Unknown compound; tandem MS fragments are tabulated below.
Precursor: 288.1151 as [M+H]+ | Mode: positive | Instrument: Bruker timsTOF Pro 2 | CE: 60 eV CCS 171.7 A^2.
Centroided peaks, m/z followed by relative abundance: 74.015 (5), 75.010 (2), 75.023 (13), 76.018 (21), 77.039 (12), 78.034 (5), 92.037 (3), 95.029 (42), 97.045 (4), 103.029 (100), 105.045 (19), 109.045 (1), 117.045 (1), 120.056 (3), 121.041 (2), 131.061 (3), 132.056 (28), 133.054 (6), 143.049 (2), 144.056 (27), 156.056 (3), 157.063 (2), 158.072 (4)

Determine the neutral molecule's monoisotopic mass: 287.1070. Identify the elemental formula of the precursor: C15H15FN3O2+. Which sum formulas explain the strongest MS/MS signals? 105.045 C6H5N2+, 103.029 C6H3N2+, 97.045 C6H6F+, 95.029 C6H4F+, 78.034 C5H4N+, 77.039 C6H5+, 76.018 C5H2N+, 75.023 C6H3+. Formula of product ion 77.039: C6H5+. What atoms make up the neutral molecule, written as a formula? C15H14FN3O2. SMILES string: N#Cc1ccc(NCC(O)COc2ccc(F)cc2)nc1.
